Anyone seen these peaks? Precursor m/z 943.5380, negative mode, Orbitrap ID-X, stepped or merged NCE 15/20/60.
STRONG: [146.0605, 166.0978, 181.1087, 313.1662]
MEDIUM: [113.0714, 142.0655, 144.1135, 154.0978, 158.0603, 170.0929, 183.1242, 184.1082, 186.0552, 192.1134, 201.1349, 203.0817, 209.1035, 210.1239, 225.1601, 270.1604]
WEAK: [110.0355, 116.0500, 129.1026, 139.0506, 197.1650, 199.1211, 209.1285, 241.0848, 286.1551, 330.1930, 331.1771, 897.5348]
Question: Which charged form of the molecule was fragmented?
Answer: [M+HCOO]-
Question: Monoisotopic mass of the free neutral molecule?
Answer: 898.5429
Question: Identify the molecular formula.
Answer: C48H70N10O7
Question: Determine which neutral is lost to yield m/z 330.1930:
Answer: C32H47N5O7
Question: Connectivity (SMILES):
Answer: C(Cc1c[nH]c2ccccc12)(NC(=O)C(Cc1ccccc1)NC(=O)C1CCCN1C(=O)C1CCCN1C(=O)C(NC(=O)C(N)CC(C)C)C(C)CC)C(=O)NC(CCCCN)C(N)=O
